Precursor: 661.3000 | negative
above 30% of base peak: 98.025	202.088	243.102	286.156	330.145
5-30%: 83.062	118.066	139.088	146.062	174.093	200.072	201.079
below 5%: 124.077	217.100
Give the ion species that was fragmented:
[2M-H]-
MONOISOTOPIC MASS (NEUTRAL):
331.1532
Candidate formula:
C17H21N3O4
Determine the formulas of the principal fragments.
330.145 C17H20N3O4-, 286.156 C16H20N3O2-, 202.088 C12H12NO2-, 139.088 C7H11N2O-, 83.062 C4H7N2-
Output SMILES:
CC(C)c1noc(CCC(=O)Nc2ccc(C(C)C(=O)O)cc2)n1
MS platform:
Bruker timsTOF Pro 2
Collision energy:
40 eV
Collision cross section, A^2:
256.7
